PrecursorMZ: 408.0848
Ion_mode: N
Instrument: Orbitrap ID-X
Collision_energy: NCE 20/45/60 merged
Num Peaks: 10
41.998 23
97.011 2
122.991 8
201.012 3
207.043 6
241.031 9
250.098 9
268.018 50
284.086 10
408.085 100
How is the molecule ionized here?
[M-H]-
Which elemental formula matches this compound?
C21H19N3O2S2
In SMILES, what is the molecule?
CC(C)N1C(=O)c2cccnc2Sc2cc(NC(=O)Cc3ccsc3)ccc21
